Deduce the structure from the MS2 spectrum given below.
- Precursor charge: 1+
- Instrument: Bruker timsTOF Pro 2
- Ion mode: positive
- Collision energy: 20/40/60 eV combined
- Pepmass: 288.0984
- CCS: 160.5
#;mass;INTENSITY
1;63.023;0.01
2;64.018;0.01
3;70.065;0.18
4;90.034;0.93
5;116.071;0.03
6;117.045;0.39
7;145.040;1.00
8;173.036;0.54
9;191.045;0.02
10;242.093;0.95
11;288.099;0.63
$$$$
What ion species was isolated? [M+H]+
Monoisotopic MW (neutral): 287.0906
Which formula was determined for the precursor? C14H14N3O4+
Major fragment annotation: 242.093 C13H12N3O2+, 145.040 C8H5N2O+, 90.034 C6H4N+
What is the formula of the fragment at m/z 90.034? C6H4N+
What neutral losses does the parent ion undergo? CH2O2 (formic acid (or H2O + CO)) to 242.093
Which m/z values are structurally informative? 70.065 = pyrrolinium (proline/pyrrolidine immonium)
Formula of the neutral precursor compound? C14H13N3O4
Sum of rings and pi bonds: 10
Substructures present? carboxylic acid, amide, benzene ring, pyrrolidine
Compound: 1-(4-oxo-3,4-dihydrophthalazine-1-carbonyl)pyrrolidine-2-carboxylic acid
Proposed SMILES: O=C(O)C1CCCN1C(=O)c1n[nH]c(=O)c2ccccc12
